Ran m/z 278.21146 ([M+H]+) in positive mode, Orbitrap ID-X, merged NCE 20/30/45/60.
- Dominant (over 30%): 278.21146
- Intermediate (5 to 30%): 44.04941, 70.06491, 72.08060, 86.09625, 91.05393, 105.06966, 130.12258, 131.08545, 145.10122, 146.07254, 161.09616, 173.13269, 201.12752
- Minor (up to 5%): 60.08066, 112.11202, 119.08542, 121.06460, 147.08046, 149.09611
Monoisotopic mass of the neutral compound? 277.2042
Report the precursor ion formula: C17H28NO2+
Which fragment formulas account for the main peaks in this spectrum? 201.12752 C14H17O+, 161.09616 C11H13O+, 130.12258 C7H16NO+
Suggest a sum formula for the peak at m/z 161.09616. C11H13O+
Which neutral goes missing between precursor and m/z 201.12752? C3H11NO
What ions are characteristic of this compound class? 91.05393 = benzyl/tropylium
Formula: C17H27NO2
Double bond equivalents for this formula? 5
Identify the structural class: Benzenoids > Indanes
Detected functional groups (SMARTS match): alcohol; secondary amine; benzene ring
Translate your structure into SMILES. Cc1ccc(OCC(O)C(C)NC(C)C)c2c1CCC2
Identity: Zenidolol
